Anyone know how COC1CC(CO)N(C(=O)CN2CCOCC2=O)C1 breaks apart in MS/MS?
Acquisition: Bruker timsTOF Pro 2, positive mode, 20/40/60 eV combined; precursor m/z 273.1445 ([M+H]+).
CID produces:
82.066 8 C5H8N+
86.061 78 C4H8NO+
100.076 9 C5H10NO+
114.056 98 C5H8NO2+
114.092 15 C6H12NO+
132.103 100 C6H14NO2+
142.051 88 C6H8NO3+
255.134 63 C12H19N2O4+
273.144 12 C12H21N2O5+
Collision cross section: 158.2
